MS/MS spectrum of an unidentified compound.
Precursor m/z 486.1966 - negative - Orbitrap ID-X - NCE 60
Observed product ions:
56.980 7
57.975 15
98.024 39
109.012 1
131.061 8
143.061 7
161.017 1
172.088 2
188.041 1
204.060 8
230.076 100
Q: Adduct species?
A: [M-H]-
Q: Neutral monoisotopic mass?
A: 487.2042
Q: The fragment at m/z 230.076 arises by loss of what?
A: C15H16N2O2
Q: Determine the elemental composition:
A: C27H29N5O2S
Q: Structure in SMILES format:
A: Cc1ccc2[nH]cc(CCNC(=O)CCC(=O)N3CCSc4c3c(C)nn4-c3ccccc3)c2c1
